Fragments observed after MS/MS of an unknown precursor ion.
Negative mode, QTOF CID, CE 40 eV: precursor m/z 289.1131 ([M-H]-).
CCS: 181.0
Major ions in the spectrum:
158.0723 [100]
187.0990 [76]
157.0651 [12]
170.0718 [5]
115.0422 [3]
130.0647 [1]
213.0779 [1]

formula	C14H18N4OS
rdbe	8
smiles	CSC(C)C(=O)NCCc1nc(-c2ccccc2)n[nH]1
